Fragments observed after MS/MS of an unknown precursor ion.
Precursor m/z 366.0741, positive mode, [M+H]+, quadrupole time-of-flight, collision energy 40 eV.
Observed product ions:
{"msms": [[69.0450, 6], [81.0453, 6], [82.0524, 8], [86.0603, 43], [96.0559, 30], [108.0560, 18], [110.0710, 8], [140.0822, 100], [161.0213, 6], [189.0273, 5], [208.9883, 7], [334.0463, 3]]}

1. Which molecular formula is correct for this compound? C13H14F3N3O4S
2. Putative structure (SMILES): COCCn1cc(NS(=O)(=O)c2ccc(OC(F)(F)F)cc2)cn1
